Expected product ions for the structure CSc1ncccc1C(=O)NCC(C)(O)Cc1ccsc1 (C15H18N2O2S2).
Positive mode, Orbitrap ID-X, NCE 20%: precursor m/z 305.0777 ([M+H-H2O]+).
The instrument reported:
s [30-100%]: [137.0417 [C8H9S+],152.0163 [C7H6NOS+]]
m [5-30%]: [181.0431 [C8H9N2OS+],305.0788 [C15H17N2OS2+]]
